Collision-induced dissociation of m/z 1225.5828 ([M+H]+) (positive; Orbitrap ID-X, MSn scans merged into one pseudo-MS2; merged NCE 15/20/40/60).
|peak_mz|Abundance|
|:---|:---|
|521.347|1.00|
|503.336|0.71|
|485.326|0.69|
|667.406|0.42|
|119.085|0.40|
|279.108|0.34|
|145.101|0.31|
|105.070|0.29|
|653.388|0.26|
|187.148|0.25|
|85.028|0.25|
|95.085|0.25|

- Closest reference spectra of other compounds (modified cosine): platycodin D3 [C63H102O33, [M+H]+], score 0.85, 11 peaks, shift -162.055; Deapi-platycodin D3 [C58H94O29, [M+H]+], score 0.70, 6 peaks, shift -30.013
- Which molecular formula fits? C57H92O28
- Biosynthetic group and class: Terpenoids > Triterpenoids > Oleanane triterpenoids
- Elucidated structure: C1(CO)OC(OC2C(O)CC3(C)C(CCC4(C)C3CC=C3C5CC(C)(C)CCC5(C(=O)OC5OCC(O)C(O)C5OC5OC(C)C(OC6OCC(O)C(OC7OCC(O)(CO)C7O)C6O)C(O)C5O)C(O)CC34C)C2(CO)CO)C(O)C(O)C1O
- Record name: Platycodin D
